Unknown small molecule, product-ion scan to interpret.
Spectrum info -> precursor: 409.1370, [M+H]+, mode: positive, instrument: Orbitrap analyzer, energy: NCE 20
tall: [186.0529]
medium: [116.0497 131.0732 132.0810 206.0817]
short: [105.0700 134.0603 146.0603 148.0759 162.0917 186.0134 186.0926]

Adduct [M+H]+ -> M = 409.1370 - 1.0073 = 408.1297 Da
101 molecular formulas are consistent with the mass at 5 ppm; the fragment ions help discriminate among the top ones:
C20H19F3N2O4 +0.1 ppm, 100%
C18H21F5N2OS +0.6 ppm, 100%
C18H16N8O4 +0.7 ppm, 100%
C14H21FN4O9 +1.1 ppm, 100%
C18H24N4O3S2 +1.8 ppm, 100%
Coverage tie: C20H19F3N2O4 and C18H16N8O4. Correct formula C20H19F3N2O4, mass error +0.1 ppm, RDBE 11.
Main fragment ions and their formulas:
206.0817 C11H12NO3+, loss of C9H8F3NO
186.0529 C9H7F3N+, loss of C11H13NO4
162.0917 C10H12NO+, loss of C10H8F3NO3
132.0810 C9H10N+, loss of C11H10F3NO4
131.0732 C9H9N+, loss of C11H11F3NO4
116.0497 C8H6N+, loss of C12H14F3NO4
Which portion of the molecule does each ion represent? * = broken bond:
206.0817 *Cc1ccccc1C(=NOC)C(=O)OC
186.0529 *N=C(C)c1cccc(C(F)(F)F)c1
116.0497 *N=C(C)c1cccc(*)c1
Chemical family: Benzenoids > Benzene and substituted derivatives > Trifluoromethylbenzenes
We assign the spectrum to Trifloxystrobin, formula C20H19F3N2O4, SMILES CON=C(C(=O)OC)c1ccccc1CON=C(C)c1cccc(C(F)(F)F)c1.
